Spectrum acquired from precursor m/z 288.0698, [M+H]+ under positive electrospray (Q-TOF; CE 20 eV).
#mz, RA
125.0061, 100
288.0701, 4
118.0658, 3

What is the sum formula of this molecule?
C15H13NO3S
Structure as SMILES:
Cc1cscc1C(=O)N1CC(C(=O)O)c2ccccc21
